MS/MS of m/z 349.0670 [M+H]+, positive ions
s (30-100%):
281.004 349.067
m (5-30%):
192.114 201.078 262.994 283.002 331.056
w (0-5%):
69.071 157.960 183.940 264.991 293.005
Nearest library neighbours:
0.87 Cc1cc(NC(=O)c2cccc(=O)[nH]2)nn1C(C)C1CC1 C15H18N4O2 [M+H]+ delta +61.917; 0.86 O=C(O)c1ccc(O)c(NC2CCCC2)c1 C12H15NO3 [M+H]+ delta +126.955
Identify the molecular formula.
C15H17BrN4O
Annotate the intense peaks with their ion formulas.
331.056 C15H16BrN4+, 281.004 C10H10BrN4O+, 262.994 C10H8BrN4+
How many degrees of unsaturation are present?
9
Output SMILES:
Cc1cc(NC(=O)c2ncccc2Br)nn1C(C)C1CC1
Which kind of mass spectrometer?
Bruker timsTOF Pro 2
Collision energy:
20 eV
Collision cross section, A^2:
174.1
